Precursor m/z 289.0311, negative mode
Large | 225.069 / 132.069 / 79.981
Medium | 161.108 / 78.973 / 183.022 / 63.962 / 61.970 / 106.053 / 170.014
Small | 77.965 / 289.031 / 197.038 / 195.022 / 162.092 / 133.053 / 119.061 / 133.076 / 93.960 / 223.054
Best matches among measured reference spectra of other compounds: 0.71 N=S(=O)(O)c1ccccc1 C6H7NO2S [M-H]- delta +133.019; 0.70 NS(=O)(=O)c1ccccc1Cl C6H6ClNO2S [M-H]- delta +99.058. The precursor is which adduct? [M-H]-. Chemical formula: C10H14N2O4S2. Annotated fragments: 225.069 C10H13N2O2S-; 183.022 C7H7N2O2S-; 170.014 C6H6N2O2S-; 79.981 H2NO2S-; 78.973 HNO2S-; 77.965 NO2S-; 63.962 O2S-; 61.970 NOS-. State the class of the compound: Benzenoids > Benzene and substituted derivatives > Sulfanilides. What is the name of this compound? sultiame. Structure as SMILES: NS(=O)(=O)c1ccc(N2CCCCS2(=O)=O)cc1. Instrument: Orbitrap ID-X. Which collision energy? NCE 45.
